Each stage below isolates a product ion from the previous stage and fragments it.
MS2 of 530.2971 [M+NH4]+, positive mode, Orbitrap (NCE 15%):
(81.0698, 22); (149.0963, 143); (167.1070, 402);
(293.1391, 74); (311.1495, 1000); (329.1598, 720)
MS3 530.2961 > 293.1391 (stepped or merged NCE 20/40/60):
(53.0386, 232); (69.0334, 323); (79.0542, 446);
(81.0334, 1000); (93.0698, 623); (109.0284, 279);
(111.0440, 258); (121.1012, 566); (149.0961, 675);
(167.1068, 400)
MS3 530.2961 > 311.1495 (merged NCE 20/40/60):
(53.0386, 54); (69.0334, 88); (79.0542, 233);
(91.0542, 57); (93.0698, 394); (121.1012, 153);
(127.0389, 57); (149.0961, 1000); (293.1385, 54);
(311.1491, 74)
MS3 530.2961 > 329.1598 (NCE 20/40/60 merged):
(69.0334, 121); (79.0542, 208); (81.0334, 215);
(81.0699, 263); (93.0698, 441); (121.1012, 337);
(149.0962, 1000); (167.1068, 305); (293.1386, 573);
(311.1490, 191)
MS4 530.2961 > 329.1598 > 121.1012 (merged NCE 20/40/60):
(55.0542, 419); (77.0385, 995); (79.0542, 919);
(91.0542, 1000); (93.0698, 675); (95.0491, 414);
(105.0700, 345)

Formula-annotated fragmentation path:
C26H44NO10+ -(C10H23NO5)-> C16H21O5+
C26H44NO10+ -(C10H21NO4)-> C16H23O6+
C26H44NO10+ -(C10H19NO3)-> C16H25O7+ -(C7H12O7)-> C9H13+
Q: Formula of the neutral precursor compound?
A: C26H40O10
Q: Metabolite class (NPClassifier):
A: Terpenoids > Sesquiterpenoids
Q: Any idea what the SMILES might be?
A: CC(C)(O)C1CC=C(C(=O)OCC2OC(OC(=O)C3=CCC(C(C)(C)O)CC3)C(O)C(O)C2O)CC1
Q: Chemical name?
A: Cuniloside B
